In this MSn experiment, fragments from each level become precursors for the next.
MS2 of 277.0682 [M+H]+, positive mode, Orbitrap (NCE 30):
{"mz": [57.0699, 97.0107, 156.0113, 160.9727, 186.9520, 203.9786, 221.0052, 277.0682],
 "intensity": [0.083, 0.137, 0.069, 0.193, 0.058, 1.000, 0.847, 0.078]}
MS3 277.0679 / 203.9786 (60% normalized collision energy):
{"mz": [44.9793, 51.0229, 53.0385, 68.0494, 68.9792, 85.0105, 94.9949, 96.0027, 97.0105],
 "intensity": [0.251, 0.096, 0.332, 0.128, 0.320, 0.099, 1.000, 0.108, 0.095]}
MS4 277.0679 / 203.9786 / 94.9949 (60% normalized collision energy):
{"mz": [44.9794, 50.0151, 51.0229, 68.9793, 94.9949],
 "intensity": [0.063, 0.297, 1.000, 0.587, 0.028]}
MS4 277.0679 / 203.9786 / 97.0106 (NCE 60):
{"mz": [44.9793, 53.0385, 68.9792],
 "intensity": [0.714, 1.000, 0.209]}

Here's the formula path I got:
C10H17N2O3S2+, minus C4H11N gives C6H6NO3S2+, minus CH3NO3S gives C5H3S+
C10H17N2O3S2+, minus C4H11N gives C6H6NO3S2+, minus CHNO3S gives C5H5S+
Formula: C10H16N2O3S2
Smiles: C(C)(CC)NC(=O)c1cc(S(N)(=O)=O)c(C)s1
